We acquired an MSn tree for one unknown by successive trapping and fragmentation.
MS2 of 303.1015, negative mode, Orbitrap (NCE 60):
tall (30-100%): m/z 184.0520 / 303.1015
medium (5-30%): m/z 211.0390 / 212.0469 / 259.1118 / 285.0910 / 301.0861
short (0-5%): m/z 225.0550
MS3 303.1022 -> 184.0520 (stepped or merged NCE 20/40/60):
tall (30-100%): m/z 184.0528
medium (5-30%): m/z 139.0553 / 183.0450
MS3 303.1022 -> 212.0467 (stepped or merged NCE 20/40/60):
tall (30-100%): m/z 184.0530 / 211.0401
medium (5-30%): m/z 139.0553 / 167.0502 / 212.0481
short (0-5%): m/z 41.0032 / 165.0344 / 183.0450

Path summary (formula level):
C20H15O3- -(C8H7O)-> C12H8O2-
C20H15O3- -(C7H7)-> C13H8O3-
Which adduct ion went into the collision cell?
[M-H]-
Write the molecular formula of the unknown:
C20H16O3
Structure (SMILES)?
O=C1CCc2cccc3c(O)c(Cc4ccccc4)c(O)c1c23
